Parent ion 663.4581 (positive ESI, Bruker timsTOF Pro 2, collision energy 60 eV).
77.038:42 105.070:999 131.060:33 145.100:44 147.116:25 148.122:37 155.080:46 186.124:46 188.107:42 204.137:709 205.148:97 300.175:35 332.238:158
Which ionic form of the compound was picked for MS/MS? [2M+H]+
Neutral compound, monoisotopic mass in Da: 331.2260
Formula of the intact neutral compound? C19H29N3O2
Q: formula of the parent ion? C38H59N6O4+
Do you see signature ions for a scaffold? 77.038 = phenyl
Proposed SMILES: CCC(Cc1ccc(C)cc1)N(C)C(=O)NC1CCC(=O)N(C)C1
Annotated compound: 3-methyl-1-(1-methyl-6-oxopiperidin-3-yl)-3-[1-(4-methylphenyl)butan-2-yl]urea
